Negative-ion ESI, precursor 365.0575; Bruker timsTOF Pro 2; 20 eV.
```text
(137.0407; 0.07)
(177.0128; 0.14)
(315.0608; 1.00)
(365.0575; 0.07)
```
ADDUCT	[M-H]-
CANDIDATE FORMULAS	C17H13F3N2O2S (-0.6 ppm), C11H10N8O7 (-6.7 ppm), C10H16FN6O4PS (-7.5 ppm), C19H11F5O2 (-8.6 ppm); 162 CHNOPSFCl formulas within 10 ppm
FORMULA	C17H13F3N2O2S
SMILES	CC(NC(=O)c1ccc2ncsc2c1)c1ccc(F)cc1OC(F)F
NAME	N-[(1S)-1-[2-(difluoromethoxy)-4-fluorophenyl]ethyl]-1,3-benzothiazole-6-carboxamide
